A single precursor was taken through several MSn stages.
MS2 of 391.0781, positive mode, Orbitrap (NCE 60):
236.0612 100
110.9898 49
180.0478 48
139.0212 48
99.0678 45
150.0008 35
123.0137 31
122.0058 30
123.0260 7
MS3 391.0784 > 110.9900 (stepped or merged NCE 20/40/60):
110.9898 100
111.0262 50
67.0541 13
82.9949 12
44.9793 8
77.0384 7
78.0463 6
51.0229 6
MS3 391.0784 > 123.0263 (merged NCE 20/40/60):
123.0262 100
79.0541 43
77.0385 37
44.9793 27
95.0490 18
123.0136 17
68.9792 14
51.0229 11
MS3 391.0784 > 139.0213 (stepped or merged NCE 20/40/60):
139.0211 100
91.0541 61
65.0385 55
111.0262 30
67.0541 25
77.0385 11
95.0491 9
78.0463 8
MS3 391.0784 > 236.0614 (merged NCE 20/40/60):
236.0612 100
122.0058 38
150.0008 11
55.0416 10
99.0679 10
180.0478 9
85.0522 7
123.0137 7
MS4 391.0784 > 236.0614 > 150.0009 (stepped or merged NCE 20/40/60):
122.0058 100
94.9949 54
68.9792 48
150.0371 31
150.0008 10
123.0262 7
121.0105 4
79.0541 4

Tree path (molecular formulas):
C18H19N2O4S2+ -(C13H16N2O3S)-> C5H3OS+
C18H19N2O4S2+ -(C11H12N2O3S)-> C7H7OS+
C18H19N2O4S2+ -(C7H7O2S)-> C11H12N2O2S+ -(C4H8NO)-> C7H4NOS+
Adduct: [M+H]+
Formula: C18H18N2O4S2
Smiles: Cc1ccc(S(=O)(=O)c2nc(-c3cccs3)oc2N2CCOCC2)cc1
